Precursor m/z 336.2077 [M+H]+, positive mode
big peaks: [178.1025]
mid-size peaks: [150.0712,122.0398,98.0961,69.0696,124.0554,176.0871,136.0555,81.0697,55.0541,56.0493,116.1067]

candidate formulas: C18H26FN3O2 (-1.4 ppm), C11H23F2N9O (+3.2 ppm), C15H27F2N3O3 (-4.8 ppm); 11 CHNOPSFCl formulas within 5 ppm
formula: C18H26FN3O2
smiles: CC(O)C1CCN(C(=O)NC2CCCN(c3ccccc3F)C2)C1
instrument: Orbitrap ID-X
collision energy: 60% (normalized)
